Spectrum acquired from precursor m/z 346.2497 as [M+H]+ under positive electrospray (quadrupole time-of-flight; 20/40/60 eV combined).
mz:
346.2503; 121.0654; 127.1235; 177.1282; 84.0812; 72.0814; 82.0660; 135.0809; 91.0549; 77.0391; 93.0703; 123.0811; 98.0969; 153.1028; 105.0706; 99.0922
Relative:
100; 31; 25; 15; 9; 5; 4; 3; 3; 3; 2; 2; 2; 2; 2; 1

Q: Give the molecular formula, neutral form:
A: C20H31N3O2
Q: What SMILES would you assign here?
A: Cc1ccc(CNC(=O)N2CCN3CCC2CC3)c(OCC(C)C)c1
